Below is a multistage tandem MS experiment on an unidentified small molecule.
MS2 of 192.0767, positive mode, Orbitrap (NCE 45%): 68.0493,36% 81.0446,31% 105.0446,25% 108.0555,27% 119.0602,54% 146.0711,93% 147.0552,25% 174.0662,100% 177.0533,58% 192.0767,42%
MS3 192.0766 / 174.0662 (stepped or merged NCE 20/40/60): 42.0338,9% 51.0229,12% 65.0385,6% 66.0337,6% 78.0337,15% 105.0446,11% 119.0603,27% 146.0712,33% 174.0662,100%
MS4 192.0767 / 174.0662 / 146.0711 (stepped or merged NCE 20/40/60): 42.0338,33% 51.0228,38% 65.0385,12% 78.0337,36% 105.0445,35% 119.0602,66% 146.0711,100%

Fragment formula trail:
C9H10N3O2+, minus H2O gives C9H8N3O+, minus CO gives C8H8N3+
Ion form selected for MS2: [M+H]+. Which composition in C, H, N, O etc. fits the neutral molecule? C9H9N3O2. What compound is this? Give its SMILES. Cc1cc2ncc(C(=O)O)c(C)n2n1.
